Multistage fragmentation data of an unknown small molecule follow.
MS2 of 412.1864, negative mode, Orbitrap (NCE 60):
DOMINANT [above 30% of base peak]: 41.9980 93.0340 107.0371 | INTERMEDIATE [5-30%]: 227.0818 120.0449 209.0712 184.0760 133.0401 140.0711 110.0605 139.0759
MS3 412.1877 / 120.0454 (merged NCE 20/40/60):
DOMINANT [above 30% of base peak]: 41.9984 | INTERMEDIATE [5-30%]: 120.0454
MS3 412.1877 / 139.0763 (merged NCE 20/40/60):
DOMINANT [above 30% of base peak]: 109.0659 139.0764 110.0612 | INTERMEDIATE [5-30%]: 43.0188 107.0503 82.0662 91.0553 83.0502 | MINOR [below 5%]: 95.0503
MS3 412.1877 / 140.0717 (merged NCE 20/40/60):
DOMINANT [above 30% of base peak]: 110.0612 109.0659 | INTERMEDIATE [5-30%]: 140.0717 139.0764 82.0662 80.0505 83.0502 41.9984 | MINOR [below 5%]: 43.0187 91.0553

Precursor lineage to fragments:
C22H26N3O5-, minus C15H20N2O4 gives C7H6NO-
C22H26N3O5-, minus C14H15N3O3 gives C8H11O2-
C22H26N3O5-, minus C15H16N2O3 gives C7H10NO2-
ADDUCT	[M-H]-
FORMULA	C22H27N3O5
SMILES	C(CCO)(NC(=O)Nc1ccc(Oc2ccccc2C(N)=O)cc1)C1CCOCC1
